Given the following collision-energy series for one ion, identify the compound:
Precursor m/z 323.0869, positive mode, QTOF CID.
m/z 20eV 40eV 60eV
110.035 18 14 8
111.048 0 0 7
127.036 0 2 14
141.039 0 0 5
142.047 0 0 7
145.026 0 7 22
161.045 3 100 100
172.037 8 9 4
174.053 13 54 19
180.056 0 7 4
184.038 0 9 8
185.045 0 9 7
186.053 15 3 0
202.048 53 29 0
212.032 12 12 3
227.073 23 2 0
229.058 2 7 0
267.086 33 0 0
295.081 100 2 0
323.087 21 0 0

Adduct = [M+H]+
Fragments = 145.026 C7H4F3+; 110.035 C4H4N3O+
Formula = C13H9F3N6O
Smiles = O=C(Nc1cc[nH]n1)c1cn(-c2cccc(C(F)(F)F)c2)nn1
